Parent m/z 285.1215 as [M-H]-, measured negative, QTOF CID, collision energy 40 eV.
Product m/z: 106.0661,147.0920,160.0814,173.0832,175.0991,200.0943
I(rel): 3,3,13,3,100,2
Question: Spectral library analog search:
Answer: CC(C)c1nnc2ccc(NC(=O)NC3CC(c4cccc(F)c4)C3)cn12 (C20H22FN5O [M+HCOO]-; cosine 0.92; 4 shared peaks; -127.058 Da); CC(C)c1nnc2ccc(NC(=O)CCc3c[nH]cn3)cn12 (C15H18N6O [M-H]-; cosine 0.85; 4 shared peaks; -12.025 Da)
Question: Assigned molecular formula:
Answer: C12H14N8O
Question: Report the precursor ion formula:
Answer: C12H13N8O-
Question: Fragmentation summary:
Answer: 175.0991 C9H11N4-
Question: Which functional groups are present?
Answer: amide; pyridine
Question: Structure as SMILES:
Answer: CC(C)c1nnc2ccc(NC(=O)Cn3cnnn3)cn12
